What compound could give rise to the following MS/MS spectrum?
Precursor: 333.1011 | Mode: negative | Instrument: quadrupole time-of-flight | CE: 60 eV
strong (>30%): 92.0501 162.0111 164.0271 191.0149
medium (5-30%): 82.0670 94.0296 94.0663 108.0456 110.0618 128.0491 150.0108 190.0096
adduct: [M-H]-
fragments: 164.0271 C9H7ClN-, 162.0111 C9H5ClN-, 150.0108 C8H5ClN-, 128.0491 C9H6N-, 108.0456 C6H6NO-, 94.0296 C5H4NO-, 92.0501 C6H6N-, 82.0670 C5H8N-
formula: C17H19ClN2O3
smiles: O1CCN(C(=O)Cc2c[nH]c3ccc(Cl)cc23)CC12CCOC2
